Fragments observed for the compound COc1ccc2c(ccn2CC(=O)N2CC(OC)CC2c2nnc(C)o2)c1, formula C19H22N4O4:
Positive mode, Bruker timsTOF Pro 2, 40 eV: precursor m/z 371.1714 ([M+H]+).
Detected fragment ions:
# HIGH (over 30%)
160.0763 [C10H10NO+]
# MID (5 to 30%)
117.0577 [C8H7N+] 145.0526
# LOW (up to 5%)
259.1450 [C15H19N2O2+]
CCS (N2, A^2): 179.9
